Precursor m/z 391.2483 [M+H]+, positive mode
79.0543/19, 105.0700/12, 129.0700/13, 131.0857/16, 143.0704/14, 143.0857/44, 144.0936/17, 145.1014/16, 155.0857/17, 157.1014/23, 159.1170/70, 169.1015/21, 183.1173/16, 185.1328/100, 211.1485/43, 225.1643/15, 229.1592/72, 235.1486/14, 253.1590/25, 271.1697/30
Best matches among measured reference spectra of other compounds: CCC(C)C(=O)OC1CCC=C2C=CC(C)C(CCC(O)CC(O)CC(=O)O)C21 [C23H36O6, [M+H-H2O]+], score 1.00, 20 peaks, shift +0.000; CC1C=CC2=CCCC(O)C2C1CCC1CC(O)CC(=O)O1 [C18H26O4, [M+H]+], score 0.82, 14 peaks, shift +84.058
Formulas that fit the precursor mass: C23H34O5 (+1.0 ppm), C24H38S2 (-1.2 ppm), C24H35FOS (+4.5 ppm); 20 CHNOPSFCl formulas within 5 ppm
What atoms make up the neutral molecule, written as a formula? C23H34O5
Can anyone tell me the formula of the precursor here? C23H35O5+
Fragment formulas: 229.1592 C16H21O+, 211.1485 C16H19+, 185.1328 C14H17+, 159.1170 C12H15+, 143.0857 C11H11+
Q: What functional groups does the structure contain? ester, lactone, alcohol
Structure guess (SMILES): CCC(C)C(=O)OC1CCC=C2C=CC(C)C(CCC3CC(O)CC(=O)O3)C21
Which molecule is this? Mevastatin
Taxonomic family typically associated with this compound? Trichocomaceae
Instrument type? Orbitrap ID-X
Which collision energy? NCE 15/20/60 merged
